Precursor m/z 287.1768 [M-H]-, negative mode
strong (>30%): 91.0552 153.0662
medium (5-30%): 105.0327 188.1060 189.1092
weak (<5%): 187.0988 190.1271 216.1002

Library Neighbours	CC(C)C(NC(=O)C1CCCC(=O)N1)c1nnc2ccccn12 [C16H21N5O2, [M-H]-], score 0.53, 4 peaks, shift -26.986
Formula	C17H24N2O2
Groups	amide; benzene ring
Smiles	CC(C)Cc1ccccc1C(=O)NCC(=O)NCC1CC1
Instrument	Bruker timsTOF Pro 2
Collision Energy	40 eV
Ccs	173.8
